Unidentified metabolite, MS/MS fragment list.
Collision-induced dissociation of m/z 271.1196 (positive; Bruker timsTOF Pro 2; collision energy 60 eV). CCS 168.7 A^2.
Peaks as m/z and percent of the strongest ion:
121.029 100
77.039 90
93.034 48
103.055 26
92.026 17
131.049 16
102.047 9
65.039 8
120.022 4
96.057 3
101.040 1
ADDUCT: [M+H]+
FORMULA: C14H14N4O2
SMILES: C#CCOc1ccc(C(=O)NCCc2nnc[nH]2)cc1
